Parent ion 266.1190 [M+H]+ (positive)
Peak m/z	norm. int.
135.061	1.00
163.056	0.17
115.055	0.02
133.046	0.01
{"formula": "C14H16FNO3", "smiles": "CCN(CC(=O)O)C(=O)C1(c2ccccc2F)CC1", "name": "2-{N-ethyl-1-[1-(2-fluorophenyl)cyclopropyl]formamido}acetic acid", "instrument": "Bruker timsTOF Pro 2", "collision_energy": "20 eV", "ccs": "154.4"}
